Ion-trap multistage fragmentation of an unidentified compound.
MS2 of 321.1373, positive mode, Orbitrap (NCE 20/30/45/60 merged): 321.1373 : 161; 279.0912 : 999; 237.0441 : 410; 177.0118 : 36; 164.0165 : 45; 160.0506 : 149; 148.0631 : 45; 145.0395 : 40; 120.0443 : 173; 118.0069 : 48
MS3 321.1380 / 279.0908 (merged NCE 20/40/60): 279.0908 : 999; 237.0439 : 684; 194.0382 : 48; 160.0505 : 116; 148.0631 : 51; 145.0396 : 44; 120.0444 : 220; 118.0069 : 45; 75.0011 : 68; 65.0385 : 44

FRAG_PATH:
C15H21N4O2S+, minus C3H6 gives C12H15N4O2S+
What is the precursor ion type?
[M+H]+
Identify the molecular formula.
C15H20N4O2S
Putative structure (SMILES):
CCCSc1n[nH]c(=O)nc1Nc1ccccc1OC(C)C
